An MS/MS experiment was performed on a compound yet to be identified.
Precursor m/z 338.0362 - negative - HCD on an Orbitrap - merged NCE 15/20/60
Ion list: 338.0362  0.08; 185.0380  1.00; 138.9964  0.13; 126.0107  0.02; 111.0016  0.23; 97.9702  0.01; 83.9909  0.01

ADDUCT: [M-H]-
FORMULA: C14H14ClN3O3S
SMILES: CCOC(=O)c1sc(NC(=O)Nc2cccc(Cl)c2)nc1C
